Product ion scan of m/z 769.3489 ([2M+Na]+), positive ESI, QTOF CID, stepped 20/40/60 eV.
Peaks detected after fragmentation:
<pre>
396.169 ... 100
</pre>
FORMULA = C23H23N3O2
FRAGMENTS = 396.169 C23H23N3NaO2+
RDBE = 14
